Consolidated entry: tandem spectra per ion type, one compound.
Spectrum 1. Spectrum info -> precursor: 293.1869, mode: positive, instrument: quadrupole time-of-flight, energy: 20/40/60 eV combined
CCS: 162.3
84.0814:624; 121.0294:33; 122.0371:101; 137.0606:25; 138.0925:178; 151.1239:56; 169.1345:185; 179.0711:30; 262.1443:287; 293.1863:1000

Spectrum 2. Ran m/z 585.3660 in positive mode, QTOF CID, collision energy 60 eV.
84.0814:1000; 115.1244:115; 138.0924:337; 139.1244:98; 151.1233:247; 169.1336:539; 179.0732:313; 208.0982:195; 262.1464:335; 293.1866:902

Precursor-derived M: 292.1796 from 293.1869 as [M+H]+; 292.1794 from 585.3660 as [2M+H]+.
formula	C16H24N2O3
fragments	from the [M+H]+ precursor, 262.1443 C15H20NO3+, 169.1345 C9H17N2O+, 138.0925 C8H12NO+, 122.0371 C7H6O2+, 84.0814 C5H10N+
smiles	C(COc1ccccc1OC)C(=O)N1CCCC(NC)C1
name	3-(2-methoxyphenoxy)-1-[3-(methylamino)piperidin-1-yl]propan-1-one
